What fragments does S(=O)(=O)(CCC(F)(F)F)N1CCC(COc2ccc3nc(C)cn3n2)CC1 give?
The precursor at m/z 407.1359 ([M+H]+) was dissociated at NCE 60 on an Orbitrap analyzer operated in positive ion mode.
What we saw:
	69.0695	9 [C5H9+]
	96.0807	4 [C6H10N+]
	97.0883	6 [C6H11N+]
	98.0961	30 [C6H12N+]
	150.0661	100 [C7H8N3O+]
	165.0910	3
	166.0944	3
	258.0780	11 [C9H15F3NO2S+]
